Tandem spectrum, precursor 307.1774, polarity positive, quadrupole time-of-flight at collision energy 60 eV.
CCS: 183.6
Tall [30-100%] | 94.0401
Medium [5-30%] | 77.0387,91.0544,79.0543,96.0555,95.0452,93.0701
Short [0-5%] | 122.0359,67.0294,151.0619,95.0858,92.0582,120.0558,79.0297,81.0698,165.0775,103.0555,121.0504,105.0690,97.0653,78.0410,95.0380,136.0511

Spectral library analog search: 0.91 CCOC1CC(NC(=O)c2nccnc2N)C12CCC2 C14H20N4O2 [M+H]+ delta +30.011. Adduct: [M+H]+. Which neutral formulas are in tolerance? C15H22N4O3 (+3.0 ppm), C13H19FN8 (-5.1 ppm), C10H22F4N4O2 (+7.3 ppm), C12H26N4O3S (-8.0 ppm); 16 CHNOPSFCl formulas within 10 ppm. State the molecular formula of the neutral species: C15H22N4O3. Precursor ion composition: C15H23N4O3+. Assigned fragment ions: 96.0555 C4H6N3+, 94.0401 C4H4N3+, 91.0544 C7H7+, 79.0543 C6H7+, 77.0387 C6H5+. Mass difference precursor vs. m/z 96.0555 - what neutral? C11H17NO3. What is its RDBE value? 7. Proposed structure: CCOC1CC(NC(=O)c2nccnc2N)C12CCOCC2.
